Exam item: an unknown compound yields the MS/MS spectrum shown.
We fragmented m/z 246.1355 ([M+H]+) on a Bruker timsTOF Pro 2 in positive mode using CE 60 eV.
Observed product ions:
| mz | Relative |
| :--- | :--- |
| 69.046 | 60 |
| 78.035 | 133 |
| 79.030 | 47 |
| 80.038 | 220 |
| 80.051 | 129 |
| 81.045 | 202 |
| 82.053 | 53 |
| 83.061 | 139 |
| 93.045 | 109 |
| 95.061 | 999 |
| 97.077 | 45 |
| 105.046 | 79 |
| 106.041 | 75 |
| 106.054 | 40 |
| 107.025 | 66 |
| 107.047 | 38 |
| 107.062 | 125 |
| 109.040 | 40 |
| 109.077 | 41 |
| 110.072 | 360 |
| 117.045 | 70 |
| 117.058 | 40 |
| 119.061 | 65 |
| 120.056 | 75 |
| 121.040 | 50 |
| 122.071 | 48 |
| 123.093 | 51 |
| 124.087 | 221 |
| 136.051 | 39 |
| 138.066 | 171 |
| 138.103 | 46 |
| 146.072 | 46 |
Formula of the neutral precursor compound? C12H15N5O
Q: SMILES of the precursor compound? CCn1nc(C)c(NC(=O)c2ccnnc2)c1C
Compound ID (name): N-(1-ethyl-3,5-dimethyl-1H-pyrazol-4-yl)pyridazine-4-carboxamide
